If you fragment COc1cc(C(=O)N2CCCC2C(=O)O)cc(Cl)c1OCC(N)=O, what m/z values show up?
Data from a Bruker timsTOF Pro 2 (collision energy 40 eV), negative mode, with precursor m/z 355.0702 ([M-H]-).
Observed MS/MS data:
s over 30% | 239.036; 202.075 [C11H10N2O2-]; 238.052 [C14H8NO3-]; 203.059; 254.059 [C12H13ClNO3-]
m 5 to 30% | 218.081 [C12H12NO3-]; 155.998 [C7H5ClO2-]; 265.039 [C12H10ClN2O3-]
Collision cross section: 178.6
